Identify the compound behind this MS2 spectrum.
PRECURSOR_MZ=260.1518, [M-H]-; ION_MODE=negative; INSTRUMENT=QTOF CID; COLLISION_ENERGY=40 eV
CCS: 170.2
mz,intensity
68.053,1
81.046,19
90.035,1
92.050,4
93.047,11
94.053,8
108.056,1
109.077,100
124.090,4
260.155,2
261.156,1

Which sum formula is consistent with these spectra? C13H19N5O. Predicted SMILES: Cc1nn(C)c(NC(=O)c2cc(C(C)C)[nH]n2)c1C. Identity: 5-(propan-2-yl)-N-(1,3,4-trimethyl-1H-pyrazol-5-yl)-1H-pyrazole-3-carboxamide.
